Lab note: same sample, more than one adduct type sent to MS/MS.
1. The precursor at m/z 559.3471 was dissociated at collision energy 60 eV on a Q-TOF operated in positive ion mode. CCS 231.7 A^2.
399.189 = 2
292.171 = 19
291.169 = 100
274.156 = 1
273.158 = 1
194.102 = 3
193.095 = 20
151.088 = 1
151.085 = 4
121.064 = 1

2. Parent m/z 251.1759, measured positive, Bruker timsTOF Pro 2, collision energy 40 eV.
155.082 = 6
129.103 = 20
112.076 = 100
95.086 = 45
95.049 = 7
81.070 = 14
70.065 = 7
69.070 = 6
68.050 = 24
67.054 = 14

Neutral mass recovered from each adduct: 268.1789 from 559.3471 as [2M+Na]+; 268.1792 from 251.1759 as [M+H-H2O]+.
1. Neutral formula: C14H24N2O3
2. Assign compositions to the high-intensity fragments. from the [2M+Na]+ precursor, 291.169 C14H24N2NaO3+; 193.095 C8H14N2NaO2+; 151.085 C6H12N2NaO+
3. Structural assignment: NC(=O)CC1CCN(C(=O)CC2(O)CCCCC2)C1
